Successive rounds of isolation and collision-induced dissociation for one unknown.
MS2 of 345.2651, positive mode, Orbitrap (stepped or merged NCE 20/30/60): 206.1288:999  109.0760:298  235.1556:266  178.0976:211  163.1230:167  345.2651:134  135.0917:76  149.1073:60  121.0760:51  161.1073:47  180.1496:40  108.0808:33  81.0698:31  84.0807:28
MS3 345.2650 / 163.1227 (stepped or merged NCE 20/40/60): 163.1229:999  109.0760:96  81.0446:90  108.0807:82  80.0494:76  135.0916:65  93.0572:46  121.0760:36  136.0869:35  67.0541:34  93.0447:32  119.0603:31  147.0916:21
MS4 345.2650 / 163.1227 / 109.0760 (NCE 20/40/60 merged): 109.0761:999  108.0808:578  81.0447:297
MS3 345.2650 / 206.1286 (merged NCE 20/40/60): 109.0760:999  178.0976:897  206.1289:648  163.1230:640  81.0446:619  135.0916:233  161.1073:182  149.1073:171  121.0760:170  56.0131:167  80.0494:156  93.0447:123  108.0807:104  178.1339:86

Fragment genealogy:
C20H33N4O+, minus C10H18N2O gives C10H15N2+, minus C4H6 gives C6H9N2+
C20H33N4O+, minus C9H17N gives C11H16N3O+
Question: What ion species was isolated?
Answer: [M+H]+
Question: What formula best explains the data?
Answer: C20H32N4O
Question: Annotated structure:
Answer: CCn1cc(C2CCN(C(=O)NCCC3=CCCCCC3)CC2)cn1
